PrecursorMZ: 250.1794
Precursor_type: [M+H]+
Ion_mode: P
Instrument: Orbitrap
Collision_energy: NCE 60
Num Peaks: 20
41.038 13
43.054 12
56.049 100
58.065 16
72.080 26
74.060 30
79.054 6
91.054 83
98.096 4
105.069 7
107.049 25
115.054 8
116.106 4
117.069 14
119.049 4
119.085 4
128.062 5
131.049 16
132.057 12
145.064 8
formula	C15H23NO2
smiles	C=CCc1ccccc1OCC(O)CNC(C)C
name	Alprenolol
